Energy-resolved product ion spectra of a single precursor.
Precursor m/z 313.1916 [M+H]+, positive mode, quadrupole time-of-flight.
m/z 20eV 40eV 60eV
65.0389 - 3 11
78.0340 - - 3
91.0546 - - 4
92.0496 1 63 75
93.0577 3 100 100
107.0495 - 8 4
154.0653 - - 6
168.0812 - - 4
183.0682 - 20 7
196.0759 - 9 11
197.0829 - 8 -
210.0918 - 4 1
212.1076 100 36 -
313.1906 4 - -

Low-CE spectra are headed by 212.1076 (C14H14NO+); high-CE spectra are headed by 93.0577 (C6H7N+).
Fragments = 212.1076 C14H14NO+; 196.0759 C13H10NO+; 183.0682 C12H9NO+; 93.0577 C6H7N+; 92.0496 C6H6N+; 65.0389 C5H5+
Formula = C19H24N2O2
Smiles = CC(NCC1(O)CCC1)c1cccc(OCc2ccccn2)c1
